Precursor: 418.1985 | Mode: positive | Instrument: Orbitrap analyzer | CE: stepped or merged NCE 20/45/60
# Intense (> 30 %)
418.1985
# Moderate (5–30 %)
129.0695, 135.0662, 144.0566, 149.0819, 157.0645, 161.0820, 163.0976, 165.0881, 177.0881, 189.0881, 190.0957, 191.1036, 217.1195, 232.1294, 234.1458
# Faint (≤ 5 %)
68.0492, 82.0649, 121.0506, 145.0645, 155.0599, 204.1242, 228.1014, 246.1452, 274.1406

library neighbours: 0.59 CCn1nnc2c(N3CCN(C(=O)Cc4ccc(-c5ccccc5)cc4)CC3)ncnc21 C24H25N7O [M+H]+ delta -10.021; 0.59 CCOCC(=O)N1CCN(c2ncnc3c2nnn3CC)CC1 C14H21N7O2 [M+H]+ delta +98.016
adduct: [M+H]+
formula: C22H23N7O2
precursor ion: C22H24N7O2+
rdbe: 15
smiles: CCn1nnc2c(N3CCN(C(=O)COc4ccc5ccccc5c4)CC3)ncnc21
